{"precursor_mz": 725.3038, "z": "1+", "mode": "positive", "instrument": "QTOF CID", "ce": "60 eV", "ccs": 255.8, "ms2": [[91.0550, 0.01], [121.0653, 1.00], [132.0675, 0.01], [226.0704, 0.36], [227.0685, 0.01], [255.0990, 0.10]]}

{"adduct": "[2M+H]+", "formula": "C18H22N2O6", "groups": "carboxylic acid, amide, lactam, methoxy, benzene ring, morpholine", "smiles": "O(C)c1ccc(CN2CC(C(=O)N3CCOC(C(=O)O)C3)CC2=O)cc1"}
